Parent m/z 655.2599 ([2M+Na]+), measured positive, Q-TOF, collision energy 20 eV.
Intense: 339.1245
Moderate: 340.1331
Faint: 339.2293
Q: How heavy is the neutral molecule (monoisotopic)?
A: 316.1358
Q: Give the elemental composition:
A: C16H20N4OS
Q: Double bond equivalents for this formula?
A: 9
